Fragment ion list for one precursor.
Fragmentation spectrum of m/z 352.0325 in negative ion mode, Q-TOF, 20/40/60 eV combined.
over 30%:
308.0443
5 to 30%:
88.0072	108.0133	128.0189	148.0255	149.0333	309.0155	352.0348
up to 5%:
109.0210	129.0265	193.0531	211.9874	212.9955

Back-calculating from [M-H]-, 352.0325 + 1.0073 yields a neutral mass of 353.0398 Da.
Formula: C10H10F3N5O4S, -2.2 ppm, RDBE 7 (one of 127 candidates at 10 ppm).
Proposed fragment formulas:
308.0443 C9H9F3N5O2S-, loss of carbon dioxide (CO2)
212.9955 C5H4F3N2O2S-, loss of C5H5N3O2
149.0333 C5H4F3N2-, loss of C5H5N3O4S
129.0265 C5H3F2N2-, loss of C5H6FN3O4S
109.0210 C5H2FN2-, loss of C5H7F2N3O4S
88.0072 C5N2-, loss of C5H9F3N3O4S
It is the C10H10F3N5O4S compound drawn as Cn1ncc(NS(=O)(=O)c2cnn(CC(F)(F)F)c2)c1C(=O)O.
